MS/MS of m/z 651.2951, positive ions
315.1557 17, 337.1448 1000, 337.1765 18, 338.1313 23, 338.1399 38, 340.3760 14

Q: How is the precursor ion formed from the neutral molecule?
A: [2M+Na]+
Q: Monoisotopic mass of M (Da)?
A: 314.1543
Q: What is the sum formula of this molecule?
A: C17H19FN4O
Q: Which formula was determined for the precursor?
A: C34H38F2N8NaO2+
Q: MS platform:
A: Bruker timsTOF Pro 2
Q: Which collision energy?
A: 20 eV
Q: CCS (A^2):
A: 250.3
